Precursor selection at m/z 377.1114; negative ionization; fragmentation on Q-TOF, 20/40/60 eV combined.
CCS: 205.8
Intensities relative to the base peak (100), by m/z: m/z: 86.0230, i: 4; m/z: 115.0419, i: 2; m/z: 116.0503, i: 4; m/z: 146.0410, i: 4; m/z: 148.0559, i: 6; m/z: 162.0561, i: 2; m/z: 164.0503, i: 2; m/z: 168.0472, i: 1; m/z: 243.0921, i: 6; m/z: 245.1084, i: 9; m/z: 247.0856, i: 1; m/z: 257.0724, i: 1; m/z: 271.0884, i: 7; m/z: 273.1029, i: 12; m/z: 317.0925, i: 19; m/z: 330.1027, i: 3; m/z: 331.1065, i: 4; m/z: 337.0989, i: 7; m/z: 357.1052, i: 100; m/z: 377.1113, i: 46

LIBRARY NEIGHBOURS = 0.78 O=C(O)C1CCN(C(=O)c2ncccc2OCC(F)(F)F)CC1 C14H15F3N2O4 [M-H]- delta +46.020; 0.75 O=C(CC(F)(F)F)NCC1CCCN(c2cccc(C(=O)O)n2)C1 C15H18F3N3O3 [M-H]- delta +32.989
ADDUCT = [M-H]-
FORMULA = C19H17F3N2O3
FRAGMENTS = 357.1052 C19H15F2N2O3-, 337.0989 C19H14FN2O3-, 331.1065 C18H14F3N2O-, 317.0925 C19H13N2O3-, 273.1029 C18H13N2O-, 245.1084 C17H13N2-, 148.0559 C9H7FN-, 116.0503 C8H6N-
GROUPS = amide, carbamate, benzene ring, trifluoromethyl
SMILES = O=C(Nc1ccccc1CCC(F)(F)F)c1cccc(N2CCOC2=O)c1
